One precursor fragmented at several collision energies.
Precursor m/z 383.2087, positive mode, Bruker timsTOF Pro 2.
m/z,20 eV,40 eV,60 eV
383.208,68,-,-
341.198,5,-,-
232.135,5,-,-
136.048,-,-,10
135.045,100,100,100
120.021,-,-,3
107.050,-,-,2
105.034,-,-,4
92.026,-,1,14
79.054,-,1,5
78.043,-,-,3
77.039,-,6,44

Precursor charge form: [M+H]+. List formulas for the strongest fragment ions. 135.045 C8H7O2+, 77.039 C6H5+. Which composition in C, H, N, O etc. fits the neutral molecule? C21H26N4O3. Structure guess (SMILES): COc1ccccc1C(=O)N1CCCC(N(Cc2cncnc2)C(C)=O)CC1.
